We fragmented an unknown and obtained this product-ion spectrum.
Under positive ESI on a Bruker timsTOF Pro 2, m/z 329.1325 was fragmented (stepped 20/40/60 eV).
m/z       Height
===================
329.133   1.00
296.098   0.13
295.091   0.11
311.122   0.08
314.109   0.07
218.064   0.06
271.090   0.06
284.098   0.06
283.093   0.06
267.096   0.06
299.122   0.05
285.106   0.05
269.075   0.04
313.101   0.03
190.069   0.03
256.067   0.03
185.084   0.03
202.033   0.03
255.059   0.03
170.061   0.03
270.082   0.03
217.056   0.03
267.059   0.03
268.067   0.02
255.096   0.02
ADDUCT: [M+H]+
FORMULA: C18H20N2O2S
RDBE: 10
SMILES: O1CCC(c2nc(-c3ccc4c(c3)C(C)(C)C(=O)N4)cs2)CC1
